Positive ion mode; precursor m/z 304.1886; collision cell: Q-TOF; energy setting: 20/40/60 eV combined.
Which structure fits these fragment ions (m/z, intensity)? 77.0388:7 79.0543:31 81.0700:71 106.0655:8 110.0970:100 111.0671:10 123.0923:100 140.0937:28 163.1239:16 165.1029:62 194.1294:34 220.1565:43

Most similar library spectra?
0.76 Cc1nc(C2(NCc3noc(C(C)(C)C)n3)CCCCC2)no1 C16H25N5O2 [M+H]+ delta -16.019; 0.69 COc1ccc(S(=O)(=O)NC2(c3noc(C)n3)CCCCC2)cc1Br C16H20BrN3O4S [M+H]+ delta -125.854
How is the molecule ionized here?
[M+H]+
Neutral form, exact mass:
303.1808
Give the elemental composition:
C14H21N7O
Peak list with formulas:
220.1565 C11H18N5+, 165.1029 C9H13N2O+, 123.0923 C7H11N2+, 110.0970 C7H12N+, 81.0700 C6H9+
Propose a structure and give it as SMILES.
Cc1nc(C2(NCc3nnnn3C3CC3)CCCCC2)no1
